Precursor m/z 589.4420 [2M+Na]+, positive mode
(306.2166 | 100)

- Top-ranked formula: C15H29N3O2
- MS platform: Bruker timsTOF Pro 2
- Collision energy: 40 eV
- CCS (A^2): 258.5
